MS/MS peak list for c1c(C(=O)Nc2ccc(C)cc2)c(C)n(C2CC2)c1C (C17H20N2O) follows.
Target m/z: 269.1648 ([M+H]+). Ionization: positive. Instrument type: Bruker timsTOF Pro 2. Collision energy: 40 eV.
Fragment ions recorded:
abundant, 30-100%: 136.1128; 162.0920
less abundant, 5-30%: 77.0387; 79.0544; 91.0546; 93.0704; 94.0657; 95.0734; 106.0656; 108.0813; 120.0448; 121.0524; 121.0891; 134.0969
